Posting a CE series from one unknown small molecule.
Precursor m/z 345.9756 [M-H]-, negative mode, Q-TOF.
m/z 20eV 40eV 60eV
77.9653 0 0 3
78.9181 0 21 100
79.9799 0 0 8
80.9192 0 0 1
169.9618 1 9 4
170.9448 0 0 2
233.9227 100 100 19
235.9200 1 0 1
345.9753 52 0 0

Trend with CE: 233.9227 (C6H5BrNO2S-) dominant early, 78.9181 (Br-) dominant late.
Which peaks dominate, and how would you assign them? 233.9227 C6H5BrNO2S-, 78.9181 Br-. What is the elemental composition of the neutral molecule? C12H14BrNO4S. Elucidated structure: O=C(O)C1(CNS(=O)(=O)c2ccc(Br)cc2)CCC1.
